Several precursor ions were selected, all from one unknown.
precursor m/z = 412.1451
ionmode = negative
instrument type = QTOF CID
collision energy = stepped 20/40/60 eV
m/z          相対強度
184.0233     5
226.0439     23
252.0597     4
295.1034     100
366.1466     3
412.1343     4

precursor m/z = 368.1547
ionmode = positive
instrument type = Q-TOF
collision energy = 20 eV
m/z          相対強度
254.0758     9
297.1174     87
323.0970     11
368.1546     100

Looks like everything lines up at 367.1469 from 412.1451 as [M+HCOO]-; 367.1474 from 368.1547 as [M+H]+ neutral.
Q: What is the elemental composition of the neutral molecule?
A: C19H21N5OS
Q: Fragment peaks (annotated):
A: from the [M+HCOO]- precursor, 295.1034 C16H15N4S-; 252.0597 C14H10N3S-; 226.0439 C12H8N3S-
Q: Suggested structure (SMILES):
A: CCNC(=O)N1CCN(c2ncnc3sc(-c4ccccc4)cc23)CC1
Q: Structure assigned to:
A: N-ethyl-4-{6-phenylthieno[2,3-d]pyrimidin-4-yl}piperazine-1-carboxamide
